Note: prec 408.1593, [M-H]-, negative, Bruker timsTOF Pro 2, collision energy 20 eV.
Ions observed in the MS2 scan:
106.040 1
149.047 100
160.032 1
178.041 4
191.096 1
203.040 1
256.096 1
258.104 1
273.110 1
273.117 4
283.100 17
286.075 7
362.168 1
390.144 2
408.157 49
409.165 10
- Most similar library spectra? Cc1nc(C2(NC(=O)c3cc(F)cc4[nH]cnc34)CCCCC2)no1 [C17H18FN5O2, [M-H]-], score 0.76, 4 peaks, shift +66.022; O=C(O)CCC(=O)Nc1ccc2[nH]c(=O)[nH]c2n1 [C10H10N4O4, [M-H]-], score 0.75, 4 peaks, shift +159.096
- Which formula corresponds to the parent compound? C20H20FN7O2
- Write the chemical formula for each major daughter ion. 286.075 C13H9FN5O2-; 149.047 C6H5N4O-
- Structural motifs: amide; benzene ring; imidazole; pyrazole; aryl fluoride
- Write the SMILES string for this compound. Cn1cc(-c2nc(C3CCCCCN3C(=O)c3cc(F)cc4[nH]cnc34)no2)cn1
